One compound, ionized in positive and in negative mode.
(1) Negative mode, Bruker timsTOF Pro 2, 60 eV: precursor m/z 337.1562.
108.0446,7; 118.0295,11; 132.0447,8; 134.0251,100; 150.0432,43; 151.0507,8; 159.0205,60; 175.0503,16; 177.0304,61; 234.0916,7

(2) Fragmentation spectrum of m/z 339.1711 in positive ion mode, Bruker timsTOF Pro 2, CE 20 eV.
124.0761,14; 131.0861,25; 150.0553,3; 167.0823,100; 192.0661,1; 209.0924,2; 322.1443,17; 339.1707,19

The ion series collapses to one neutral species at 338.1635 from 337.1562 as [M-H]-; 338.1638 from 339.1711 as [M+H]+.
1. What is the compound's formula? C20H22N2O3
2. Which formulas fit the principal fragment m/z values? from the [M-H]- precursor, 177.0304 C8H5N2O3-; 175.0503 C9H7N2O2-; 159.0205 C8H3N2O2-; 150.0432 C7H6N2O2-; 134.0251 C7H4NO2-
3. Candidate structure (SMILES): COc1ccc(C(N)=O)cc1NC(=O)CC1CCCc2ccccc21
